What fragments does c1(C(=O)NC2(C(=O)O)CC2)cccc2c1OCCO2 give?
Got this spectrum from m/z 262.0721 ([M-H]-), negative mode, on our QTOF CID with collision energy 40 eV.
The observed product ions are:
79.0194(8%) [C5H3O-] / 91.0189(21%) [C6H3O-] / 92.0270(25%) [C6H4O-] / 107.0136(5%) [C6H3O2-] / 108.0216(6%) [C6H4O2-] / 109.0298(21%) [C6H5O2-] / 132.0454(9%) [C8H6NO-] / 135.0452(100%) [C8H7O2-] / 146.0606(7%) [C9H8NO-] / 159.0322(12%) / 174.0562(38%) [C10H8NO2-] / 192.0666(7%) [C10H10NO3-]
